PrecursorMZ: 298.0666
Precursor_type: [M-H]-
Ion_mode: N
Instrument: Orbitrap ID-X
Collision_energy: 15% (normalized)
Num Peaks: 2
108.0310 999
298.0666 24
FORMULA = C10H8F3N7O
SMILES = FC(F)(F)Cn1ccc(Cc2nc(-c3ncn[nH]3)no2)n1
